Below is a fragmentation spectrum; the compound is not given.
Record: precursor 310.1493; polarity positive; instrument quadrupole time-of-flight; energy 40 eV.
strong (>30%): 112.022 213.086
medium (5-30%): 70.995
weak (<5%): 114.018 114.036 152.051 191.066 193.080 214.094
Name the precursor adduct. [M+H]+. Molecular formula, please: C14H20FN5S. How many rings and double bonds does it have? 7. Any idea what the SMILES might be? Cc1nc(CN2CC(F)CC2CNCc2cc[nH]n2)cs1.
